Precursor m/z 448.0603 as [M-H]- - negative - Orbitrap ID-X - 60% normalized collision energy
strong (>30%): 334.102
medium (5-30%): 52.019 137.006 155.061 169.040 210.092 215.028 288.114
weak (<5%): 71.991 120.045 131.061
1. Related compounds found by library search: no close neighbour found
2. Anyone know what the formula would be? C20H17F2N3O3S2
3. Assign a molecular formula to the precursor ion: C20H16F2N3O3S2-
4. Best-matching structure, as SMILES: Cc1ccc(-n2nc3c(c2NC(=O)c2ccccc2S(=O)(=O)C(F)F)CSC3)cc1
